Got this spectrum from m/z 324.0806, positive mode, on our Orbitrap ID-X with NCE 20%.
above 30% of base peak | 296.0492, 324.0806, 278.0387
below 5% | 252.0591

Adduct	[M+H]+
Candidate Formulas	C17H13N3O2S (+1.5 ppm), C12H8F3N7O (-2.8 ppm), C9H17F3NO6P (-3.8 ppm), C14H11F2N3O4 (+4.8 ppm); 37 CHNOPSFCl formulas within 5 ppm
Formula	C17H13N3O2S
Fragments	296.0492 C15H10N3O2S+, 278.0387 C15H8N3OS+, 252.0591 C14H10N3S+
Smiles	CCOC(=O)c1sc2nccc3c2c1N=CN3c1ccccc1
